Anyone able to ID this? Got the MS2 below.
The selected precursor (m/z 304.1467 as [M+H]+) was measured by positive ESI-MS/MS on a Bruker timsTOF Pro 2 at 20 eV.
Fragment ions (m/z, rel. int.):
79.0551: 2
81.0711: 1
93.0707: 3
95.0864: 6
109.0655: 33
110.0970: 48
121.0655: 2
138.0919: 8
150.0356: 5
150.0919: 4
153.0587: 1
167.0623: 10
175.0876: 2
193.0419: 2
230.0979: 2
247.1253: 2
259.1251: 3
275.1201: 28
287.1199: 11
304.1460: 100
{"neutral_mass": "303.1383", "precursor_ion": "C16H19FN3O2+", "fragments": "287.1199 C16H16FN2O2+; 275.1201 C15H16FN2O2+; 110.0970 C7H12N+", "neutral_losses": "H3N (ammonia) to 287.1199", "formula": "C16H18FN3O2", "rdbe": "9", "groups": "amide, secondary amine, benzene ring, aryl fluoride", "smiles": "C1CCC2(C1)CNC2C(=O)NCc1noc2ccc(F)cc12"}
